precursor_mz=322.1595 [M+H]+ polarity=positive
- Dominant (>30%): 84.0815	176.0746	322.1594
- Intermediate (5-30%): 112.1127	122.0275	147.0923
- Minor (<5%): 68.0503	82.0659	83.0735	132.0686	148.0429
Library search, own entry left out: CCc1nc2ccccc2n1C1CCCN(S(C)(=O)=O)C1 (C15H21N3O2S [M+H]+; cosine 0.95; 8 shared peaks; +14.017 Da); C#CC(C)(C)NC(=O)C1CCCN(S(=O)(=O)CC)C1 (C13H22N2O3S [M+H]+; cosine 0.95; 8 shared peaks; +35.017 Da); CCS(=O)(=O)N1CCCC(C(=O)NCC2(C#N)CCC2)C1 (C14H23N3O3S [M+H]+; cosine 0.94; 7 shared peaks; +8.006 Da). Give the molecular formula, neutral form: C16H23N3O2S. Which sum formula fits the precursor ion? C16H24N3O2S+. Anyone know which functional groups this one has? sulfonamide, benzene ring, piperidine, imidazole. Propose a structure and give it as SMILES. CCc1nc2ccccc2n1C1CCCN(S(=O)(=O)CC)C1. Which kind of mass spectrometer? Bruker timsTOF Pro 2. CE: stepped 20/40/60 eV. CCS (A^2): 174.9.
